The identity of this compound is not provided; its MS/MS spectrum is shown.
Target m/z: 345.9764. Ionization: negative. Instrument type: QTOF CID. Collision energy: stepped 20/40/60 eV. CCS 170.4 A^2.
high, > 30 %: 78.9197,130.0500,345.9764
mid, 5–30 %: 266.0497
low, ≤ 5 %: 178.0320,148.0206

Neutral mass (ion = [M-H]-): 345.9764 + 1.0073 = 346.9837 Da.
Elemental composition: C12H14BrNO4S, +2.8 ppm, RDBE 6.
Which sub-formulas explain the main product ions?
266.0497 C12H12NO4S-, loss of hydrogen bromide (BrH)
178.0320 C9H8NOS-, loss of C3H5BrO3
130.0500 C5H8NO3-, loss of C7H5BrOS
78.9197 Br-, loss of C12H13NO4S; bromide
Annotated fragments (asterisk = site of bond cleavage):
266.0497 *c1ccc(C(C)C(=O)N2CCOC(C(=O)O)C2)s1
130.0500 *N1CCOC(C(=O)O)C1
The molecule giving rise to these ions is CC(C(=O)N1CCOC(C(=O)O)C1)c1ccc(Br)s1 (C12H14BrNO4S).
